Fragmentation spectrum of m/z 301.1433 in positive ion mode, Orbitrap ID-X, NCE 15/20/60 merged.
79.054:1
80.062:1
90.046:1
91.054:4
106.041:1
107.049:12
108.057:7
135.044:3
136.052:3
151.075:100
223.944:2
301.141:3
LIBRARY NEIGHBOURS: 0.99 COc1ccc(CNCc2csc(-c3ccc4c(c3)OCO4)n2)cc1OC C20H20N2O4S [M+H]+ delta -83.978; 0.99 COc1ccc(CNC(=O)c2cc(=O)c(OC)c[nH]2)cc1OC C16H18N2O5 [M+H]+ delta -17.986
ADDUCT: [M+H]+
NEUTRAL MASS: 300.1362
FORMULA: C18H20O4
FRAGMENTS: 151.075 C9H11O2+, 135.044 C8H7O2+, 108.057 C7H8O+, 107.049 C7H7O+, 91.054 C7H7+
GROUPS: ketone; methoxy; benzene ring
SMILES: COc1ccc(C(=O)CCc2ccc(OC)c(OC)c2)cc1
